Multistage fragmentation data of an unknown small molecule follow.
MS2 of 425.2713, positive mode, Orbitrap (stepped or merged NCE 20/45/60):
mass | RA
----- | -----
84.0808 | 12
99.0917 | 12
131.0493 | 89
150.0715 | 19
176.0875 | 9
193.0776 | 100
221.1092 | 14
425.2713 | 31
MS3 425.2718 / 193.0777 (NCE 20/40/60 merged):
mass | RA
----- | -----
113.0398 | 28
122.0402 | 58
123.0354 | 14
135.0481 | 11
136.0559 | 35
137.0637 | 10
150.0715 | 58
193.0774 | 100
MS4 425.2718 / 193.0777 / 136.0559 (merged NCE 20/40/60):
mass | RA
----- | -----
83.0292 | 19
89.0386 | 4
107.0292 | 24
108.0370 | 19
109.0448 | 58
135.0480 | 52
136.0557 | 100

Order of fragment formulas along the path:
C25H34FN4O+, minus C15H24N2 gives C10H10FN2O+, minus C2H3NO gives C8H7FN+
{"adduct": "[M+H]+", "formula": "C25H33FN4O", "smiles": "CC1CN(Cc2ccc(CC(=O)N3CCC(Nc4cccc(F)c4)CC3)cc2)CCN1", "name": "Camicinal"}
